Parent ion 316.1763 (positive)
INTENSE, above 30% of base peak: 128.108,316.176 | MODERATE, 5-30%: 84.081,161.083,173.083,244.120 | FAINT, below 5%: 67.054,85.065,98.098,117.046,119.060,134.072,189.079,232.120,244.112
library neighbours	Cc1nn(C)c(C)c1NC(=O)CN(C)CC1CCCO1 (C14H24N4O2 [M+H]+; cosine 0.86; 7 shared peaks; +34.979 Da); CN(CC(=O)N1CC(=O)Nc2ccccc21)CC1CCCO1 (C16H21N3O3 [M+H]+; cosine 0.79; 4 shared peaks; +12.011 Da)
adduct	[M+H]+
formula	C16H21N5O2
fragments	244.120 C12H14N5O+; 173.083 C9H9N4+; 161.083 C8H9N4+; 128.108 C7H14NO+; 84.081 C5H10N+
smiles	c1(NC(=O)C(C)NC2CCOCC2)ccc(-n2cncn2)cc1
instrument	Bruker timsTOF Pro 2
collision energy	stepped 20/40/60 eV
ccs	187.0
